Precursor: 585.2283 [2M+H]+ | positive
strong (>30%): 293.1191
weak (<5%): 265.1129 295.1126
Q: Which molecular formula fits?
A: C12H16N6OS
Q: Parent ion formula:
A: C24H33N12O2S2+
Q: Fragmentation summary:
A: 293.1191 C12H17N6OS+
Q: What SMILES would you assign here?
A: O=C(Nc1nnc(CC2CCCCC2)s1)c1c[nH]nn1
Q: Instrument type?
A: Bruker timsTOF Pro 2
Q: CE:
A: 20 eV
Q: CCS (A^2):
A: 244.6
